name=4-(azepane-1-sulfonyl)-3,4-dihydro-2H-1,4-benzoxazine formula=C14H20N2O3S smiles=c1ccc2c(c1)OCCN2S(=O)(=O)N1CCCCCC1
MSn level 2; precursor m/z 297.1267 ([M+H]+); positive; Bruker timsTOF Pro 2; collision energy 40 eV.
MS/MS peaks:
[54.0314, 0.05] | [77.0378, 0.09] (C6H5+) | [100.1113, 0.17] (C6H14N+) | [104.0518, 0.10] (C4H10NS+) | [106.0288, 0.20] (C6H4NO+) | [106.0649, 0.36] (C7H8N+) | [118.0640, 0.11] (C8H8N+) | [120.0435, 0.16] (C7H6NO+) | [131.0485, 0.05] | [132.0677, 0.08] | [134.0600, 1.00] (C8H8NO+) | [135.0684, 0.59] (C8H9NO+) | [150.0551, 0.34] | [207.0340, 0.07] (C10H9NO2S+)
Collision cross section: 229.4
